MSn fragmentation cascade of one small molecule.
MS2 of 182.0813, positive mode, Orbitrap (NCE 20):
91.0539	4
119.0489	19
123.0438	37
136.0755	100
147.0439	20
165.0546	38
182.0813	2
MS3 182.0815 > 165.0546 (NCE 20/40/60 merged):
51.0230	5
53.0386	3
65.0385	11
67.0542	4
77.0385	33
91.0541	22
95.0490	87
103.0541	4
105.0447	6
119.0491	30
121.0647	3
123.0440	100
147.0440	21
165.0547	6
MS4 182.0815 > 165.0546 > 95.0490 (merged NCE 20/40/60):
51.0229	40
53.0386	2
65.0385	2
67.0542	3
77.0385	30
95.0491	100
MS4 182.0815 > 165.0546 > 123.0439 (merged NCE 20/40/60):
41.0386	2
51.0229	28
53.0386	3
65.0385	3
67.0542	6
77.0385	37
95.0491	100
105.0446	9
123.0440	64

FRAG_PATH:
C9H12NO3+ -(H3N)-> C9H9O3+ -(C3H2O2)-> C6H7O+
C9H12NO3+ -(H3N)-> C9H9O3+ -(C2H2O)-> C7H7O2+
ADDUCT	[M+H]+
FORMULA	C9H11NO3
CLASS	Organic acids and derivatives > Carboxylic acids and derivatives > Amino acids, peptides, and analogues
SMILES	NC(Cc1ccc(O)cc1)C(=O)O
NAME	L-tyrosine
